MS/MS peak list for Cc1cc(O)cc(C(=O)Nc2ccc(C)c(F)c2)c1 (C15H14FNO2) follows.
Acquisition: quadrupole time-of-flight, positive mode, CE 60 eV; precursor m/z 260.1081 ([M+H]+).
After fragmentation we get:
77.0394 (100), 79.0551 (15), 97.0459 (4, C6H6F+), 107.0496 (38, C7H7O+), 135.0448 (4, C8H7O2+)
Ion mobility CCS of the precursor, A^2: 162.5
